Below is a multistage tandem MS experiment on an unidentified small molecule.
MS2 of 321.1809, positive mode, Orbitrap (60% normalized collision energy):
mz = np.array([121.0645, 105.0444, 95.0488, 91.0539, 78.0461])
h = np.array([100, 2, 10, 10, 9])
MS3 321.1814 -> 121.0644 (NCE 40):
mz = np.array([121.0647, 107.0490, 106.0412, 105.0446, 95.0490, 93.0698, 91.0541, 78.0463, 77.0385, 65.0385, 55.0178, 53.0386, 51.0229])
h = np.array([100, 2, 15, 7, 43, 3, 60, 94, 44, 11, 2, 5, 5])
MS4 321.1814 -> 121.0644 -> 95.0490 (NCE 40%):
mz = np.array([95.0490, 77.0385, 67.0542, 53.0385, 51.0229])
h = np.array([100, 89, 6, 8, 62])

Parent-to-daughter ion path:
C17H25N2O4+ -(C9H16N2O3)-> C8H9O+ -(C2H2)-> C6H7O+
adduct	[M+H]+
formula	C17H24N2O4
smiles	COc1ccc(COCC(=O)N2CCCC2C(=O)N(C)C)cc1
